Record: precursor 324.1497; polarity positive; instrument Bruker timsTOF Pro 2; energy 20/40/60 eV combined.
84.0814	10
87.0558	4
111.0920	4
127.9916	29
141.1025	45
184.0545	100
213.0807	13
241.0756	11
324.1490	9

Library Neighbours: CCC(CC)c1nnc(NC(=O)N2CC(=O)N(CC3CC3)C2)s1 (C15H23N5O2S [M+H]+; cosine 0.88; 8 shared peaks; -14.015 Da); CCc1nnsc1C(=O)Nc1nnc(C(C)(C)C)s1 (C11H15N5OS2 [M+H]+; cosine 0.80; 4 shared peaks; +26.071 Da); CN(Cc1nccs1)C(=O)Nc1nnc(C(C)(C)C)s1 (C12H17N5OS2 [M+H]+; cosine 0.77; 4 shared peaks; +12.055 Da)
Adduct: [M+H]+
Neutral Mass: 323.1416
Formula: C14H21N5O2S
Precursor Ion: C14H22N5O2S+
Fragments: 241.0756 C9H13N4O2S+; 213.0807 C8H13N4OS+; 184.0545 C7H10N3OS+; 141.1025 C7H13N2O+; 127.9916 C3H2N3OS+; 111.0920 C6H11N2+; 87.0558 C3H7N2O+; 84.0814 C5H10N+
Groups: lactam, urea
Smiles: CC(C)(C)c1nnc(NC(=O)N2CC(=O)N(CC3CC3)C2)s1
Name: N-(5-tert-butyl-1,3,4-thiadiazol-2-yl)-3-(cyclopropylmethyl)-4-oxoimidazolidine-1-carboxamide
